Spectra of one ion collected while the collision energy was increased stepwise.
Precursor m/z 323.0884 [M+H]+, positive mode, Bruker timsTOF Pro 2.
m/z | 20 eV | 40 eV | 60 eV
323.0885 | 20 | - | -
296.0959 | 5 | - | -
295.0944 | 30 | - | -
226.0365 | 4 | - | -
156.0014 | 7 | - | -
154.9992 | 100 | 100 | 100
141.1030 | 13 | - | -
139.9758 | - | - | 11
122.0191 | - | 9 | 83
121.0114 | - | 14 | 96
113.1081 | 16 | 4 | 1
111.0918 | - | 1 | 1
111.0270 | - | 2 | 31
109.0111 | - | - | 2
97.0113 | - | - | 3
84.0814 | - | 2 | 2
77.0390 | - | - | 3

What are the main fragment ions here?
295.0944 C14H19N2OS2+, 154.9992 C7H7S2+, 141.1030 C7H13N2O+, 139.9758 C6H4S2+, 122.0191 C7H6S+, 121.0114 C7H5S+, 113.1081 C6H13N2+, 111.0270 C6H7S+
Suggest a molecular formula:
C15H18N2O2S2
Translate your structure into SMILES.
O=C(C1SCCc2sccc21)N1CCN(C2CC2)C(=O)C1
